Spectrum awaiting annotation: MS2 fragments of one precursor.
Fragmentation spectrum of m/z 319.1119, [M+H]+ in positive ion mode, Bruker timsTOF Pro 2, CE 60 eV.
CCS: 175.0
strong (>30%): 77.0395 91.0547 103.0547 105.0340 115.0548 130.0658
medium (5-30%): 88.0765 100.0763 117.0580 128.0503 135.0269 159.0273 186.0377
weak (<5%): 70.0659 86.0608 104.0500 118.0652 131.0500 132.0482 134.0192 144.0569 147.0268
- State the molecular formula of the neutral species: C16H18N2O3S
- Can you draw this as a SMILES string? c1ccccc1-c1cc(CSCC(=O)N2CCOCC2)no1
